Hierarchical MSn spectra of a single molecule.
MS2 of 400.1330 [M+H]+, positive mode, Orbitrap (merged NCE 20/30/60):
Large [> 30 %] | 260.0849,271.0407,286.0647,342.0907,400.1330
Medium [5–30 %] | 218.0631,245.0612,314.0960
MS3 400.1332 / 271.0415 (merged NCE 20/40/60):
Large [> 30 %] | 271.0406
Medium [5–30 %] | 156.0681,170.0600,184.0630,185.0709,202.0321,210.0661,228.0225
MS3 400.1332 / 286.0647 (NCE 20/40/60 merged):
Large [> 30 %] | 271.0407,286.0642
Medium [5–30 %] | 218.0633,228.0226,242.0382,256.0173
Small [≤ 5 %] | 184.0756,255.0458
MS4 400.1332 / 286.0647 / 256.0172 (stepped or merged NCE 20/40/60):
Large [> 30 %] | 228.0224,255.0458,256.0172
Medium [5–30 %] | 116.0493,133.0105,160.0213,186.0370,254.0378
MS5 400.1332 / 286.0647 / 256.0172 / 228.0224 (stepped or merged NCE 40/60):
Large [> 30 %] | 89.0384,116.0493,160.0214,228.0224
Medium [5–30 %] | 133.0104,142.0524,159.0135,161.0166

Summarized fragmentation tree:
C20H22N3O4S+, minus C6H10O2 gives C14H12N3O2S+, minus C2H6 gives C12H6N3O2S+, minus CO gives C11H6N3OS+
1. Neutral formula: C20H21N3O4S
2. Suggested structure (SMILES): COc1ccc2[nH]c(C)c(-c3csc(NC(=O)C4CC(=O)OC4(C)C)n3)c2c1
